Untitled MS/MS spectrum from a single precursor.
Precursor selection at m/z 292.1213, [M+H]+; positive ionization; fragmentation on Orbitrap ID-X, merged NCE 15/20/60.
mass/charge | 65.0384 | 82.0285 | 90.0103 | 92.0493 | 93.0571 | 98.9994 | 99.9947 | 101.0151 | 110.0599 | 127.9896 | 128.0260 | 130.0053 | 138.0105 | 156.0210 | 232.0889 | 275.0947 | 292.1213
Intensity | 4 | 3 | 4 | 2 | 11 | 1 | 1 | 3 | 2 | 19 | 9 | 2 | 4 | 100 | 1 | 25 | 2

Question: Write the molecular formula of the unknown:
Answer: C15H18ClN3O
Question: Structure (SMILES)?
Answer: CCn1cc(Cl)cc1C(=O)NCC(N)c1ccccc1
